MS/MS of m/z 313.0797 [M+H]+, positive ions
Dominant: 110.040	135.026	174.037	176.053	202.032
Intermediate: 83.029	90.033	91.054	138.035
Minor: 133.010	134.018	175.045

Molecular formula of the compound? C17H13FN2OS
For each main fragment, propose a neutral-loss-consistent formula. 202.032 C11H8NOS+, 174.037 C10H8NS+, 110.040 C6H5FN+
Number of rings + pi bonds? 12
Substructure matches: amide; benzene ring; thiazole; aryl fluoride
Molecular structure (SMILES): Cc1nc(-c2ccc(C(=O)Nc3ccccc3F)cc2)cs1
MS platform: Orbitrap ID-X
Collision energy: 60% (normalized)
